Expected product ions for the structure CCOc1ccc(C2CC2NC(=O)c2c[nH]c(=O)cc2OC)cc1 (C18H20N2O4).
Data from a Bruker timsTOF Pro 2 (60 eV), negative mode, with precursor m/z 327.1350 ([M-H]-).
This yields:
INTENSE (above 30% of base peak): 81.022, 109.018, 122.025
MODERATE (5-30%): 66.000, 93.022, 119.051, 121.004, 124.040, 135.020, 144.044, 146.061, 150.020
FAINT (below 5%): 94.032, 121.007, 136.003, 137.010
